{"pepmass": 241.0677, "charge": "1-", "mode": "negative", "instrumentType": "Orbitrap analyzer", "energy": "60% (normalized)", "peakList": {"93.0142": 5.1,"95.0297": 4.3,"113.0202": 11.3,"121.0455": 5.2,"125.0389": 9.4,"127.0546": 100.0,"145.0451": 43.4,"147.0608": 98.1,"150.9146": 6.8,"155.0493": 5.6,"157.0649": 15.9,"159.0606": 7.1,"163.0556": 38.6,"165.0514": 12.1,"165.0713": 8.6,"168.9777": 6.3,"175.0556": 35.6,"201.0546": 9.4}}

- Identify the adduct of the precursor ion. [M-H]-
- Formula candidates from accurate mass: C7H13ClF2N4O (+1.6 ppm), C12H12F2O3 (-2.0 ppm), C15H11FO2 (+2.8 ppm), C5H12F2N6OS (-4.8 ppm); 12 CHNOPSFCl formulas within 5 ppm
- So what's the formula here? C12H12F2O3
- Key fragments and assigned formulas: 163.0556 C10H8FO-; 147.0608 C10H8F-; 145.0451 C10H6F-
- In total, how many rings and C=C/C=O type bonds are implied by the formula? 6
- Can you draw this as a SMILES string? c1c(F)ccc(C2(C(=O)O)CCOCC2)c1F
